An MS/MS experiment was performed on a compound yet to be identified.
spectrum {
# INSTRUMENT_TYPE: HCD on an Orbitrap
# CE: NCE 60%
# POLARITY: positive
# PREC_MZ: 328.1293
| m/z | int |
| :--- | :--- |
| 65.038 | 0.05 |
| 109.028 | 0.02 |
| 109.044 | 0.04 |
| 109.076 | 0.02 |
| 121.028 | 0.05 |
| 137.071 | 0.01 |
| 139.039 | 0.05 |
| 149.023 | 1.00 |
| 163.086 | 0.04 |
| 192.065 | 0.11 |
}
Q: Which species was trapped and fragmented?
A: [M+H]+
Q: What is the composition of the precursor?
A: C17H18N3O4+
Q: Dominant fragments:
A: 192.065 C10H10NO3+, 163.086 C9H11N2O+, 149.023 C8H5O3+, 121.028 C7H5O2+, 65.038 C5H5+
Q: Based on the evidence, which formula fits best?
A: C17H17N3O4
Q: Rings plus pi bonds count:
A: 11
Q: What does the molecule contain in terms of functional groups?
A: amide; benzene ring
Q: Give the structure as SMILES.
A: O=C(NCCn1nc(C2CC2)ccc1=O)c1ccc2c(c1)OCO2
